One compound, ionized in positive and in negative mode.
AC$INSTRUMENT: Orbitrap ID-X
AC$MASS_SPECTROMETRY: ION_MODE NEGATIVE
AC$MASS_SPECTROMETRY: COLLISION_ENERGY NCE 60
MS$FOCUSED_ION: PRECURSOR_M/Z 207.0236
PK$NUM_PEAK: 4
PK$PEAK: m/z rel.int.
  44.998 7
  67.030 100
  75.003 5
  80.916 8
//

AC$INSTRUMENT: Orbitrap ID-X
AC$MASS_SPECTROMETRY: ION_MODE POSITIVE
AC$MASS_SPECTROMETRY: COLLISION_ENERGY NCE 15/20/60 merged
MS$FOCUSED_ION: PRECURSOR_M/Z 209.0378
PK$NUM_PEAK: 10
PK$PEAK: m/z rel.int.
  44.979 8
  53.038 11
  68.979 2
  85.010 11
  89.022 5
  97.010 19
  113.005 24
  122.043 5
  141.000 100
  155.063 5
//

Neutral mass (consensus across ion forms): 208.0309 from 207.0236 as [M-H]-; 208.0305 from 209.0378 as [M+H]+
- What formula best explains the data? C9H8N2O2S
- Major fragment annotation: from the [M-H]- precursor, 67.030 C3H3N2-; 44.998 CHO2-
- SMILES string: O=C(O)c1ccc(Cn2cccn2)s1
